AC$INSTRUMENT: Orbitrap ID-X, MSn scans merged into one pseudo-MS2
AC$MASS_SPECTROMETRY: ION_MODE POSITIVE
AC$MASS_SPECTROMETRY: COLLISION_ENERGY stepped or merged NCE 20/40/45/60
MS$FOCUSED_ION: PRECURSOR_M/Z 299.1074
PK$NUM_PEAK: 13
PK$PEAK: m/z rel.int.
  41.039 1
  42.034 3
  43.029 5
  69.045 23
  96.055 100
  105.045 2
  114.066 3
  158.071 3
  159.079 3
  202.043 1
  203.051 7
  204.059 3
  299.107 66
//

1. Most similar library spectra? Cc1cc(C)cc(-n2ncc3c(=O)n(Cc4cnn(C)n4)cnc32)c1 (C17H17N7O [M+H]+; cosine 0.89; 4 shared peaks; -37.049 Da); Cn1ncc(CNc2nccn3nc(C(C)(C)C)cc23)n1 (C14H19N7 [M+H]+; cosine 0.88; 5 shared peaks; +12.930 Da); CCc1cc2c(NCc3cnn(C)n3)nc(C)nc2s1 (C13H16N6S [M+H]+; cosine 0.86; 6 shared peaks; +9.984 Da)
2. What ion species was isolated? [M+H]+
3. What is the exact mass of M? 298.1001
4. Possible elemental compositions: C14H14N6S (+0.2 ppm), C18H15FO3 (-1.3 ppm), C12H23ClO4S (-1.5 ppm), C13H16ClFN4O (+1.5 ppm), C9H18N2O9 (-3.7 ppm); 23 CHNOPSFCl formulas within 5 ppm
5. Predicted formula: C14H14N6S
6. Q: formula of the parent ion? C14H15N6S+
7. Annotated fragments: 204.059 C10H10N3S+, 203.051 C10H9N3S+, 158.071 C9H8N3+, 96.055 C4H6N3+
8. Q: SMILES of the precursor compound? c1ccc(-c2nc(C)cc(SCc3cnn(C)n3)n2)nc1
